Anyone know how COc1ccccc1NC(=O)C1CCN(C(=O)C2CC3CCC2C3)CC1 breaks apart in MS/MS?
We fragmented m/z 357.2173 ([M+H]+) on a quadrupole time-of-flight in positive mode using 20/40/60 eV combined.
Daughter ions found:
67.054[0.06] <C5H7+>
84.081[0.20] <C5H10N+>
94.065[0.05] <C6H8N+>
95.086[0.76] <C7H11+>
112.076[1.00] <C6H10NO+>
123.081[0.06] <C8H11O+>
235.145[0.50] <C13H19N2O2+>
357.218[0.59] <C21H29N2O3+>
CCS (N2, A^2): 191.8
